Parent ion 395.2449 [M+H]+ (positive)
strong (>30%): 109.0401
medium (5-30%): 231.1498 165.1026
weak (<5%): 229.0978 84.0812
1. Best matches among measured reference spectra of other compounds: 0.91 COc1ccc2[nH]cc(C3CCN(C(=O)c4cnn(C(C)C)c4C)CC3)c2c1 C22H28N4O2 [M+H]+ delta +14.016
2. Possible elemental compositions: C23H30N4O2 (+1.9 ppm), C22H35ClN2O2 (-2.7 ppm), C18H28F2N8 (-7.3 ppm); 45 CHNOPSFCl formulas within 10 ppm
3. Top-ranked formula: C23H30N4O2
4. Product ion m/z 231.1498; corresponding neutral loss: C9H12N2O
5. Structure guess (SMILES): c1(C2CCN(C(=O)c3cn(C(C)(C)C)nc3C)CC2)c[nH]c2ccc(OC)cc12
6. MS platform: Bruker timsTOF Pro 2
7. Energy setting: 40 eV
8. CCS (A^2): 207.2
